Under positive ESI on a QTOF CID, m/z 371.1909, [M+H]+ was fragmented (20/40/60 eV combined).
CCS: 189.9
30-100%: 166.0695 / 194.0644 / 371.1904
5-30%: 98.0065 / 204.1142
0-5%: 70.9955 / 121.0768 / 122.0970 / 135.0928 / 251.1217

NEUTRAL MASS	370.1827
PRECURSOR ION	C20H27N4OS+
FRAGMENTS	204.1142 C11H14N3O+; 194.0644 C10H12NOS+; 166.0695 C9H12NS+; 98.0065 C4H4NS+
FORMULA	C20H26N4OS
SMILES	c1cccc(N2CCCN(C(=O)c3sc(C4CCCC4)nc3C)CC2)n1
